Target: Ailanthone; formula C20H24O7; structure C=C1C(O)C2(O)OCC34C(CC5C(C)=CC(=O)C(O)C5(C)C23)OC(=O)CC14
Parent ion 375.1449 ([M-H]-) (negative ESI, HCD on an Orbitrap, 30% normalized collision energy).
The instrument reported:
peakList = [(301.143, 100), (151.076, 31), (137.060, 9), (283.133, 7), (375.144, 4), (203.107, 3), (287.128, 3), (273.149, 2), (136.053, 2), (255.138, 2)]
